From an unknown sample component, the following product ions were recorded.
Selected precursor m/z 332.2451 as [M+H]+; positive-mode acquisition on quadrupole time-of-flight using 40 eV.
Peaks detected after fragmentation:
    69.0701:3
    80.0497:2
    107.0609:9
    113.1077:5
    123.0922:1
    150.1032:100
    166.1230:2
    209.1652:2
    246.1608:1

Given [M+H]+, one obtains M = 332.2451 - 1.0073 = 331.2378 Da.
The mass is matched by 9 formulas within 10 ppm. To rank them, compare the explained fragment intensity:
C18H29N5O +1.9 ppm, 100%
C15H30FN5O2 -1.6 ppm, 93%
C18H34FNOS +10.0 ppm, 85%
C16H34N3O2P -3.1 ppm, 12%
C15H33N5OS -8.3 ppm, 12%
Fragments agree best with C18H29N5O, which has 7 rings plus double bonds and a +1.9 ppm error.
Breaking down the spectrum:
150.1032 C8H12N3+, loss of C10H18N2O
113.1077 C6H13N2+, loss of C12H17N3O
107.0609 C6H7N2+, loss of C12H23N3O
Matched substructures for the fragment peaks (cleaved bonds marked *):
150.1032 *CCNc1nc(C)cnc1C
113.1077 *CCN1CCN(*)CC1
107.0609 *c1nc(C)cnc1C
ID: Cc1cnc(C)c(NCCN2CCN(C(=O)C3CCCC3)CC2)n1  FORMULA: C18H29N5O
